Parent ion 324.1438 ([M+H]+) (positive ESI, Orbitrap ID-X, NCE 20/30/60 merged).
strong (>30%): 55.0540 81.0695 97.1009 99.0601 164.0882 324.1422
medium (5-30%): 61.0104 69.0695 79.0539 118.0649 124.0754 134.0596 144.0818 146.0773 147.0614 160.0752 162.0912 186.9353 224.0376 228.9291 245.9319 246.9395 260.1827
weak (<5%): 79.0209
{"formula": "C14H23F2NO3S", "smiles": "O=C(NS(=O)(=O)CC1CCCCC1)C1CCCC1C(F)F"}
